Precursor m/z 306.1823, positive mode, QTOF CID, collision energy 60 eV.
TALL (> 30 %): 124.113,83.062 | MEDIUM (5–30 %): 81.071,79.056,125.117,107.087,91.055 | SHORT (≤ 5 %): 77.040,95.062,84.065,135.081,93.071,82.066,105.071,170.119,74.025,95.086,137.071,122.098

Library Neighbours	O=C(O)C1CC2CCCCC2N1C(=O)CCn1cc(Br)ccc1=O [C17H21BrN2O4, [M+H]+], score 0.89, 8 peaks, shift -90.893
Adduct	[M+H]+
Neutral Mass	305.1739
Formula	C16H23N3O3
Groups	carboxylic acid; amide; pyrrolidine; pyrazole
Smiles	Cc1cnn(CCC(=O)N2C(C(=O)O)CC3CCCCC32)c1
Name	1-[3-(4-methyl-1H-pyrazol-1-yl)propanoyl]-octahydro-1H-indole-2-carboxylic acid
